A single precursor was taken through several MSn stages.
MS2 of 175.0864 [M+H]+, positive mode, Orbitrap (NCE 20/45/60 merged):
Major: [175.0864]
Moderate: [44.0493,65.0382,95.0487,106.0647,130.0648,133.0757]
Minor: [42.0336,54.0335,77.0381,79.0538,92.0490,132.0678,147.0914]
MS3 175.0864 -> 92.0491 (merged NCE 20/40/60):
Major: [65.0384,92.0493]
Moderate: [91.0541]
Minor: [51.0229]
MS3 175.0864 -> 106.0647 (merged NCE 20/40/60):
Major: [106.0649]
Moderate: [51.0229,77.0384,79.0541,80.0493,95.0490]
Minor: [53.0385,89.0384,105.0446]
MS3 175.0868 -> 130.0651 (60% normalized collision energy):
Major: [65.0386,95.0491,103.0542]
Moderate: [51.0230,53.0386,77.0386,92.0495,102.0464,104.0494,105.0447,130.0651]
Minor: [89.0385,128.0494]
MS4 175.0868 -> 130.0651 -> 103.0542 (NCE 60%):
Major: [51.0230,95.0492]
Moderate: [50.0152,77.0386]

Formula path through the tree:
C10H11N2O+ -(C4H5NO)-> C6H6N+
C10H11N2O+ -(C3H3NO)-> C7H8N+
C10H11N2O+ -(CH3NO)-> C9H8N+ -(CHN)-> C8H7+
1. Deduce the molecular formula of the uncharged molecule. C10H10N2O
2. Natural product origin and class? Alkaloids / Anthranilic acid alkaloids
3. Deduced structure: c1cccc(N2N=C(C)CC2=O)c1
4. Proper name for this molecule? edaravone
